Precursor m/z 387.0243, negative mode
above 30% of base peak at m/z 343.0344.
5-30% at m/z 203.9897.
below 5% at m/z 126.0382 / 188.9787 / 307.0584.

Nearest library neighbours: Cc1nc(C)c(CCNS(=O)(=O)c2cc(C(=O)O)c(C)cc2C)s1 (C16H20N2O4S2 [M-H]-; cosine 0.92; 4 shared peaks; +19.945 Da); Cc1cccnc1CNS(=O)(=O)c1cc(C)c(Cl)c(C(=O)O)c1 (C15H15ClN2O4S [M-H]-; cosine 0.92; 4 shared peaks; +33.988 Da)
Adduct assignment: [M-H]-
Possible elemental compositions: C18H14Cl2N4S (-0.1 ppm), C15H17ClN2O4S2 (-0.6 ppm), C14H13ClN2O9 (+1.6 ppm), C10H15ClF2N6O2S2 (-10.0 ppm); 234 CHNOPSFCl formulas within 10 ppm
Formula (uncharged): C15H17ClN2O4S2
Assign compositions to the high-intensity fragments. 343.0344 C14H16ClN2O2S2-; 307.0584 C14H15N2O2S2-; 203.9897 C7H7ClNO2S-
Which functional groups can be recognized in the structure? carboxylic acid, sulfonamide, benzene ring, thiazole, aryl chloride
Top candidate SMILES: Cc1nc(C)c(CCNS(=O)(=O)c2cc(C)c(Cl)c(C(=O)O)c2)s1
Identity: 2-chloro-5-{[2-(2,4-dimethyl-1,3-thiazol-5-yl)ethyl]sulfamoyl}-3-methylbenzoic acid
Which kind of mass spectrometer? Bruker timsTOF Pro 2
Collision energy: 20 eV
Collision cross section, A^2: 183.7
